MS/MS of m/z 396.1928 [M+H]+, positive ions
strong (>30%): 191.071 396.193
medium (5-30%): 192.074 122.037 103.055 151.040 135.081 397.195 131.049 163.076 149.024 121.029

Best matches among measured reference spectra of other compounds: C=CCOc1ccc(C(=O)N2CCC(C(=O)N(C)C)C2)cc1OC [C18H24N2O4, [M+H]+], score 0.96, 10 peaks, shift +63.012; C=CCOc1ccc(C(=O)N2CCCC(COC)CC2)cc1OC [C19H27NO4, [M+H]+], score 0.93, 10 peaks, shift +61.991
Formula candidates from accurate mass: C25H24F3N (-1.4 ppm), C20H30FN3S2 (-2.5 ppm), C22H25N3O4 (+2.6 ppm), C13H30N7O3PS (-3.3 ppm), C20H22FN7O (-3.7 ppm); 82 CHNOPSFCl formulas within 10 ppm
What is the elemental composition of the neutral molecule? C22H25N3O4
Top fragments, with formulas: 191.071 C11H11O3+, 151.040 C8H7O3+, 103.055 C8H7+
Structure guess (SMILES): C=CCOc1ccc(C(=O)N2CCC(C(=O)Nc3ccccn3)CC2)cc1OC
Instrument: Bruker timsTOF Pro 2
CE: 20/40/60 eV combined
CCS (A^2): 196.4
